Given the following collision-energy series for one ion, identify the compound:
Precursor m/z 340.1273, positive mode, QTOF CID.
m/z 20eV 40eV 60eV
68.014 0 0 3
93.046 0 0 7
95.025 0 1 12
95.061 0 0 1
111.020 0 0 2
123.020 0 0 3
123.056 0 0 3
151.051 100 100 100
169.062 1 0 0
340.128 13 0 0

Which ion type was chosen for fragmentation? [M+H]+
Exercise: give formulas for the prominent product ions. 151.051 C7H7N2O2+
Elemental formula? C16H16F3N3O2
Connectivity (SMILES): c1(C(=O)N(CC)c2ccc(C(F)(F)F)cc2)cc2n(n1)CCCO2
